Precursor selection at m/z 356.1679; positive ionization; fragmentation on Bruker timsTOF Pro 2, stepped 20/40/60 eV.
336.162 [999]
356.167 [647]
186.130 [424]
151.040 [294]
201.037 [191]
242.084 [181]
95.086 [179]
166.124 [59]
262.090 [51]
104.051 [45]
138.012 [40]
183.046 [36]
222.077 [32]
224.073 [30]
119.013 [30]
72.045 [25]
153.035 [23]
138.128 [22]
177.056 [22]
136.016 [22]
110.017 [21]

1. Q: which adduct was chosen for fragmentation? [M+H]+
2. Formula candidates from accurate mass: C16H26ClN5S (+2.5 ppm), C18H23F2NO4 (+3.1 ppm), C21H22FNO3 (+6.3 ppm), C13H30ClN5S2 (-7.0 ppm), C15H25ClF3N3O (-9.0 ppm); 52 CHNOPSFCl formulas within 10 ppm
3. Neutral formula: C18H23F2NO4
4. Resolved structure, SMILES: COc1cccc(C(=O)N2CCOC3(CCCCC3)C2)c1OC(F)F
